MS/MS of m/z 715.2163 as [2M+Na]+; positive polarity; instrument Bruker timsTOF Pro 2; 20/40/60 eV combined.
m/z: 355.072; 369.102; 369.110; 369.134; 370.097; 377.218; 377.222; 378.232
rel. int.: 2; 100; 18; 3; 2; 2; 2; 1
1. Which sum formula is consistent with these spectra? C15H17F3N2O4
